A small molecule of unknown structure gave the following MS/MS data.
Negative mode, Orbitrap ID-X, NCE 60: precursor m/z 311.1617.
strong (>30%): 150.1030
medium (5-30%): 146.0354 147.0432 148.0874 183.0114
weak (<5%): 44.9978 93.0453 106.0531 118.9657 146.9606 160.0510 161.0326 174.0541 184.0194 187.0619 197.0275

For [M-H]- the neutral molecule weighs 311.1617 + 1.0073 = 312.1690.
With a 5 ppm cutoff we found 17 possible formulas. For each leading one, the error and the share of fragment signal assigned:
C16H28N2S2 -1.3 ppm, 4%
C11H20F4N6 +1.3 ppm, 57%
C15H24N2O5 +1.5 ppm, 5%
C16H20N6O -2.8 ppm, 83%
C8H22ClFN10 -3.7 ppm, 6%
Scoring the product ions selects C16H20N6O (mass error -2.8 ppm, RDBE 10).
Working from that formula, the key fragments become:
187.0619 C9H7N4O-, loss of C7H12N2
150.1030 C8H12N3-, loss of C8H7N3O
148.0874 C8H10N3-, loss of C8H9N3O
146.0354 C7H4N3O-, loss of C9H15N3
93.0453 C5H5N2-, loss of C11H14N4O
Fragmentation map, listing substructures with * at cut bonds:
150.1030 *N1CCC(c2ncc[nH]2)CC1
148.0874 *N1CCC(c2ncc[nH]2)CC1
146.0354 *c1nc2nc(OC)ccc2[nH]1
Correct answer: COc1ccc2[nH]c(CN3CCC(c4ncc[nH]4)CC3)nc2n1 with formula C16H20N6O
